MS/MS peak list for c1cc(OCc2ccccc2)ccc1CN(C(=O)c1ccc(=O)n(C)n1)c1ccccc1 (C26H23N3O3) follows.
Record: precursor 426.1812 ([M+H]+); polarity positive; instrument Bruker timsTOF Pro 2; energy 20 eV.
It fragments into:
91.0548 48 = C7H7+
107.0501 3 = C7H7O+
137.0357 9 = C6H5N2O2+
197.0972 24 = C14H13O+
230.0935 6 = C12H12N3O2+
242.0936 16 = C13H12N3O2+
320.1401 27 = C19H18N3O2+
426.1819 100 = C26H24N3O3+
Ion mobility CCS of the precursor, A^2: 196.6
